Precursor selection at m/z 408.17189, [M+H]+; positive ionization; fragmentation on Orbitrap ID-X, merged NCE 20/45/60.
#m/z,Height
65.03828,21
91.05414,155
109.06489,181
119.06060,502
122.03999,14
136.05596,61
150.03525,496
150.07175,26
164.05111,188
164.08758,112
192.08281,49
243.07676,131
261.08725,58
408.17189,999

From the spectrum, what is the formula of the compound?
C23H22FN3O3
Which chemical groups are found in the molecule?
amide; methoxy; benzene ring; aryl fluoride
Putative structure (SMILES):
COc1cc(=O)n(-c2ccccc2C)nc1C(=O)N1c2ccc(F)cc2CCC1C
